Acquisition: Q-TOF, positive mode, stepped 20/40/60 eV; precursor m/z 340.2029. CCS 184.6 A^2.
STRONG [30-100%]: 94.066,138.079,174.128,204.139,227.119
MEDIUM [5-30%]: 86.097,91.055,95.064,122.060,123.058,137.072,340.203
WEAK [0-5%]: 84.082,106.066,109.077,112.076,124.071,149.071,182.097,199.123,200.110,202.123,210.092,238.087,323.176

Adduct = [M+H]+
Neutral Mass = 339.1947
Precursor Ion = C20H26N3O2+
Fragments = 227.119 C14H15N2O+; 174.128 C12H16N+; 94.066 C6H8N+
Diagnostic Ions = 91.055 = benzyl/tropylium
Formula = C20H25N3O2
Rdbe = 10
Groups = amide; secondary amine; benzene ring; pyridine; piperidine
Smiles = c1cccc(C(NCc2ccn(C)c(=O)c2)C(=O)N2CCCCC2)c1
